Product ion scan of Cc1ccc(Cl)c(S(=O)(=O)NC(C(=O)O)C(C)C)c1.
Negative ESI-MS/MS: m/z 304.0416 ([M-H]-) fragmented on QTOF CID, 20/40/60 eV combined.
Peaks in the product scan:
5–30 % | 77.966 98.931 104.051 125.016 140.027 240.070
> 30 % | 188.978 203.989 304.041
CCS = 163.9
